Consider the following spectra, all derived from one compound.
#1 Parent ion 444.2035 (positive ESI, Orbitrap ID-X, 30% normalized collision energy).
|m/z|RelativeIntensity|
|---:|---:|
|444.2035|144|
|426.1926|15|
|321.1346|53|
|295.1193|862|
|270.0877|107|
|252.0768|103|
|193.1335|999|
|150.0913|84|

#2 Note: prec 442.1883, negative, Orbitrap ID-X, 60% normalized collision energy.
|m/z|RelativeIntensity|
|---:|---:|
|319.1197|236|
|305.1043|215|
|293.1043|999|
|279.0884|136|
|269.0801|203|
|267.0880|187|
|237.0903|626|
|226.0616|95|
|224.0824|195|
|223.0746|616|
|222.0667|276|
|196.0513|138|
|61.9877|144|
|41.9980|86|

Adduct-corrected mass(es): 443.1962 from 444.2035 as [M+H]+; 443.1956 from 442.1883 as [M-H]-.
1. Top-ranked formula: C25H25N5O3
2. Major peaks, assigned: from the [M+H]+ precursor, 321.1346 C18H17N4O2+; 295.1193 C16H15N4O2+; 252.0768 C14H10N3O2+; 193.1335 C11H17N2O+; 150.0913 C9H12NO+
3. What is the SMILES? COc1ccccc1N1CCN(C(=O)c2c[nH]c3c(c(C)nn3-c3ccccc3)c2=O)CC1
